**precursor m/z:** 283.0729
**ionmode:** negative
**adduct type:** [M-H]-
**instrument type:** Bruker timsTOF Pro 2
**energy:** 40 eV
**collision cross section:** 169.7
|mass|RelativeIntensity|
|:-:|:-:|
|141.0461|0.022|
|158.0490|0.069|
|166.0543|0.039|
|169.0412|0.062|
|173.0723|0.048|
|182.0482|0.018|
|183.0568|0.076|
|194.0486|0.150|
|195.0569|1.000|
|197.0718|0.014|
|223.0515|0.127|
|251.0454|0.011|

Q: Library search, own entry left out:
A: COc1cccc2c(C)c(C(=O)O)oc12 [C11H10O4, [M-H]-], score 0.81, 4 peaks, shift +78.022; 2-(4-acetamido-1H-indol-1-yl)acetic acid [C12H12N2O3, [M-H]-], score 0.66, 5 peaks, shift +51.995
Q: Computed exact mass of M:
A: 284.0797
Q: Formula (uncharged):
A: C15H12N2O4
Q: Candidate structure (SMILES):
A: COC(=O)c1ccc(Cc2nc3ccccc3c(=O)[nH]2)o1
